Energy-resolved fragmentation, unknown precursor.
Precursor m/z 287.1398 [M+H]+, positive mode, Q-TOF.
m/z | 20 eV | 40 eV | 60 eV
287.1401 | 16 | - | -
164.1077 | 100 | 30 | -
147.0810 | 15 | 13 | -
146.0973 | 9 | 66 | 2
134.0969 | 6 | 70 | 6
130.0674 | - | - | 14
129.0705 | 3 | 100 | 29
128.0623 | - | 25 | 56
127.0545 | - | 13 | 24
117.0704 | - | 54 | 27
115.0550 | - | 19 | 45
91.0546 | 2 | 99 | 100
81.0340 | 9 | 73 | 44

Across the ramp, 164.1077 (C10H14NO+) is the base peak at the low end and 91.0546 (C7H7+) at the high end.
- Formula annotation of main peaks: 164.1077 C10H14NO+, 147.0810 C10H11O+, 146.0973 C10H12N+, 134.0969 C9H12N+, 130.0674 C9H8N+, 129.0705 C10H9+, 128.0623 C10H8+, 127.0545 C10H7+
- Neutral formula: C16H18N2O3
- SMILES: O=C(NCc1ccco1)NC1CCOC1c1ccccc1
